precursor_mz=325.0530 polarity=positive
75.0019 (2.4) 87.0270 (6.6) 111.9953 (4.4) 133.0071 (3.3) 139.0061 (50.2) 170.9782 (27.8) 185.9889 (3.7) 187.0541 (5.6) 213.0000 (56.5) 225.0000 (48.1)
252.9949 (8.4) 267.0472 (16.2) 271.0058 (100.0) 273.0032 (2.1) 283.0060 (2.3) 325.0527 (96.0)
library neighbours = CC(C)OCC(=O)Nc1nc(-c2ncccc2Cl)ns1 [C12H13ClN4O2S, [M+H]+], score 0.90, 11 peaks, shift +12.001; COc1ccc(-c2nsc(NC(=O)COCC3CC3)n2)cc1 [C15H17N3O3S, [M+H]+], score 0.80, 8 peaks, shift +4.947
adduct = [M+H]+
formula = C13H13ClN4O2S
precursor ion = C13H14ClN4O2S+
fragments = 271.0058 C9H8ClN4O2S+, 267.0472 C11H12ClN4S+, 252.9949 C9H6ClN4OS+, 225.0000 C8H6ClN4S+, 213.0000 C7H6ClN4S+, 111.9953 C5H3ClN+
groups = amide, pyridine, aryl chloride
smiles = O=C(COCC1CC1)Nc1nc(-c2ncccc2Cl)ns1
instrument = Bruker timsTOF Pro 2
collision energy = 20/40/60 eV combined
ccs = 175.8
